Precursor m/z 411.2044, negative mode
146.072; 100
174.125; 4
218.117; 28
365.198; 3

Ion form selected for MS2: [M+HCOO]-
Anyone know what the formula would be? C21H26N4O2
Canonical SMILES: Cc1cn2cc(NC(=O)CNC(=O)C34CC5CC(CC(C5)C3)C4)ccc2n1
Compound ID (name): 2-[(adamantan-1-yl)formamido]-N-{2-methylimidazo[1,2-a]pyridin-6-yl}acetamide
MS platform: Bruker timsTOF Pro 2
Collision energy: 60 eV
CCS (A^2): 207.2
